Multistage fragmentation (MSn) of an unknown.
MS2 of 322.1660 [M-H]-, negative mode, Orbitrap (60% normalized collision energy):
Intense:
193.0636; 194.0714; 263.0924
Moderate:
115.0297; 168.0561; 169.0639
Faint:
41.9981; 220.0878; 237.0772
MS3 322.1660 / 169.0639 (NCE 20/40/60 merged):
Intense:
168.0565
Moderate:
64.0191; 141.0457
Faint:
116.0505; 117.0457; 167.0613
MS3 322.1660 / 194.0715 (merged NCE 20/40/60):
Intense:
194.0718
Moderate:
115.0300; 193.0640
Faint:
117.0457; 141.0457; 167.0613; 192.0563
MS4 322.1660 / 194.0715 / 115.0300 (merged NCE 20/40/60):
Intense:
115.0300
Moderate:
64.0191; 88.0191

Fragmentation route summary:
C18H20N5O-, minus C8H13N2O gives C10H7N3-
C18H20N5O-, minus C6H12N2O gives C12H8N3-, minus C5H5N gives C7H3N2-
Neutral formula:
C18H21N5O
Best-matching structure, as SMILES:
CN(C)CC(C)NC(=O)c1cccc2[nH]c(-c3ccncc3)nc12
